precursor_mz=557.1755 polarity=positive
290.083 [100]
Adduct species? [2M+Na]+. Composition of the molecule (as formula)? C13H17NO3S. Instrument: Bruker timsTOF Pro 2. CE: 20 eV. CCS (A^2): 215.8.
